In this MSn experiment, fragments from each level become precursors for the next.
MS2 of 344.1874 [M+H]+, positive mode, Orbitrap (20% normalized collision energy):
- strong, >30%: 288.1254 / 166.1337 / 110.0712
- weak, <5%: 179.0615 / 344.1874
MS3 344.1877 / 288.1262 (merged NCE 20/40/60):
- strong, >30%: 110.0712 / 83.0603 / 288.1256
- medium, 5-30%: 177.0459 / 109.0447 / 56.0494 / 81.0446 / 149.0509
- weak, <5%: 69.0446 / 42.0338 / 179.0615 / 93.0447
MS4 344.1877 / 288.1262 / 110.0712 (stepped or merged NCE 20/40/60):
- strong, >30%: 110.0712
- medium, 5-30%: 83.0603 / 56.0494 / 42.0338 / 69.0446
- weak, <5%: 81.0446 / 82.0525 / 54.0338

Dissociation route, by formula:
C18H23FN5O+, minus C4H8 gives C14H15FN5O+, minus C9H7FN2O gives C5H8N3+
Give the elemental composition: C18H22FN5O. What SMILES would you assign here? Cc1cc(-c2noc(C(C)Nc3cnn(C(C)(C)C)c3)n2)ccc1F.
